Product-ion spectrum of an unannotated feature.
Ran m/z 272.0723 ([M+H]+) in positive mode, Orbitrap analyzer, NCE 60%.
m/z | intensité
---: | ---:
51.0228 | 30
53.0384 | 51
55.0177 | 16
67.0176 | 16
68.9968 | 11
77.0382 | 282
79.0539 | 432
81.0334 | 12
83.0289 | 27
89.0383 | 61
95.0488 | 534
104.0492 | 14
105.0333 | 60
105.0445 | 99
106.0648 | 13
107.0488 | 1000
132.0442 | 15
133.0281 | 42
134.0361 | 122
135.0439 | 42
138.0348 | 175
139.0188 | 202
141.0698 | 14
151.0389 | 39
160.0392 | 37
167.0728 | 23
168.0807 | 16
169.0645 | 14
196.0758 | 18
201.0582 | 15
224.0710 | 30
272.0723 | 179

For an [M+H]+ ion, the uncharged species has mass 272.0723 - 1.0073 = 271.0650 Da.
Elemental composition C15H10FNO3 (+2.0 ppm, RDBE 11), picked from 16 formulas within 5 ppm.
Main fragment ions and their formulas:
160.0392 C9H6NO2+, loss of C6H5FO
95.0488 C6H7O+, loss of C9H4FNO2
77.0382 C6H5+, loss of C9H6FNO3; phenyl
Suggested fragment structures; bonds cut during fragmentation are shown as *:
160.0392 *c1nc2cc(O)cc(C=C)c2o1
95.0488 *c1ccc(O)c(*)c1
The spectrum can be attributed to Prinaberel, C15H10FNO3, c1cc(O)c(F)cc1-c1nc2cc(O)cc(C=C)c2o1.
To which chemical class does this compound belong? Azoles / Oxazoles
